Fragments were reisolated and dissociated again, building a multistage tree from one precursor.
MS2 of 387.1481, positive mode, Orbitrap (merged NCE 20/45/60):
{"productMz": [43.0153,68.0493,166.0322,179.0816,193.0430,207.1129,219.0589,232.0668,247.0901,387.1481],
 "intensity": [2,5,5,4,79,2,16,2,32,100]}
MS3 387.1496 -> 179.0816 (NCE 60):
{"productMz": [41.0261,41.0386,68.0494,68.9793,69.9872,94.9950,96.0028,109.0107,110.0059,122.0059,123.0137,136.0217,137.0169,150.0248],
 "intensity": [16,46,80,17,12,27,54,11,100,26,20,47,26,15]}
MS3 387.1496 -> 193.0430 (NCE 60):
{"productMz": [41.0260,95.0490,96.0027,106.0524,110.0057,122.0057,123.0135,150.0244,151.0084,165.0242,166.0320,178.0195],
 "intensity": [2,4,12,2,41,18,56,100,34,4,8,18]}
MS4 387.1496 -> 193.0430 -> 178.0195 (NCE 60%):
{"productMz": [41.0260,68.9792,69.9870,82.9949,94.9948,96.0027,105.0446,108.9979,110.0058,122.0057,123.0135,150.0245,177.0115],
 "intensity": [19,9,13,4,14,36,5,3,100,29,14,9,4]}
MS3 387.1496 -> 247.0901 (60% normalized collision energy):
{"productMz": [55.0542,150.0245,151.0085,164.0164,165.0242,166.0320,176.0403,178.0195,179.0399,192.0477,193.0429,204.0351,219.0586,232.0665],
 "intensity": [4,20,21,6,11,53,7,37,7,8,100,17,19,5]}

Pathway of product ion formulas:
C19H23N4O3S+ -(C10H12N2OS)-> C9H11N2O2+
C19H23N4O3S+ -(C10H14N2O2)-> C9H9N2OS+ -(CH3)-> C8H6N2OS+
C19H23N4O3S+ -(C6H8N2O2)-> C13H15N2OS+
Adduct	[M+H]+
Formula	C19H22N4O3S
Smiles	COc1ccc2sc(N3CCC(N4CC(=O)N(C5CC5)C4=O)CC3)nc2c1
